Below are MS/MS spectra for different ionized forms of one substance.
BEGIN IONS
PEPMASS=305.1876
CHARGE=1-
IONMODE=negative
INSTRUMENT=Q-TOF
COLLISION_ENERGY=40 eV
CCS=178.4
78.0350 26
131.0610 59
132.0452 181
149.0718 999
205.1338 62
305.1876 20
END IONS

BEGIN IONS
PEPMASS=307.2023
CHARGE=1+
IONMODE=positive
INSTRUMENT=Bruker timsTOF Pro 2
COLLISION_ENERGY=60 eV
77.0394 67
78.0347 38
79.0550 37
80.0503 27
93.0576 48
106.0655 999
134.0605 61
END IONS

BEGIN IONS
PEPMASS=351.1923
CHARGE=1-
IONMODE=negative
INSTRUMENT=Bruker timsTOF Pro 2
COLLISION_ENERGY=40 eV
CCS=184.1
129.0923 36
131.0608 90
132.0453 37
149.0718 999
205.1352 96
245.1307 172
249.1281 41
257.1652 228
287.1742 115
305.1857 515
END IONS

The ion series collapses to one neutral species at 306.1949 from 305.1876 as [M-H]-, 306.1950 from 307.2023 as [M+H]+, 306.1941 from 351.1923 as [M+HCOO]-.
Formula: C17H26N2O3
MS2 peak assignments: from the [M-H]- precursor, 205.1338 C12H17N2O-; 149.0718 C8H9N2O-; 132.0452 C8H6NO-; 131.0610 C8H7N2-
SMILES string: CC(C)(CNC(=O)CCc1ccncc1)C1(O)CCCOC1
